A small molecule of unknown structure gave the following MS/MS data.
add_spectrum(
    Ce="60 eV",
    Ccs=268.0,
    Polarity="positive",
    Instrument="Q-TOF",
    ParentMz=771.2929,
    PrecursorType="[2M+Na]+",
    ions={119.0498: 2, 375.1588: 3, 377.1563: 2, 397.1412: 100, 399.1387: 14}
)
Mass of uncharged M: 374.1510
Precursor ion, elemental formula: C38H46Cl2N8NaO4+
Predicted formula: C19H23ClN4O2
Calc. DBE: 10
Structural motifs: amide; benzene ring; pyrazole; aryl chloride
Structure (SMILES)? Cc1cccc(C(=O)N2CCCN(C(=O)c3nn(C)c(C)c3Cl)CC2)c1
